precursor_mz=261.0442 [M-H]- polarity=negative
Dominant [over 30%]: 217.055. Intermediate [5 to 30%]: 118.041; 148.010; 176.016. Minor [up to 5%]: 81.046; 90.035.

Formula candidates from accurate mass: C11H10N4O2S (-3.7 ppm), C11H15FO2S2 (+6.6 ppm), C6H8ClFN8O (+8.1 ppm); 38 CHNOPSFCl formulas within 10 ppm
Molecular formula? C11H10N4O2S
What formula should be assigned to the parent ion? C11H9N4O2S-
Annotate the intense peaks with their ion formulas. 217.055 C10H9N4S-
Structure, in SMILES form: O=C(O)C1CN(c2nnc(-c3ccccn3)s2)C1
Which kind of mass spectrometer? Bruker timsTOF Pro 2
Collision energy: 20 eV
CCS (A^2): 176.2
